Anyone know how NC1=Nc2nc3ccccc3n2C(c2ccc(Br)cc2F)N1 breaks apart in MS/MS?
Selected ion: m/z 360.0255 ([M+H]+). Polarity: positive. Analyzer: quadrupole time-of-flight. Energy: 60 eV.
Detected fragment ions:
Large, 30-100%:
159.067 [C8H7N4+]
Medium, 5-30%:
264.080 [C15H9FN4+], 263.073 [C15H8FN4+], 237.070 [C14H8FN3+], 201.967 [C7H6BrFN+], 144.056 [C8H6N3+], 134.072, 132.056, 118.052, 117.045 [C7H5N2+], 105.045, 96.037 [C6H5F+], 92.049, 90.033
Small, 0-5%:
123.048 [C7H6FN+]
Collision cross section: 169.9
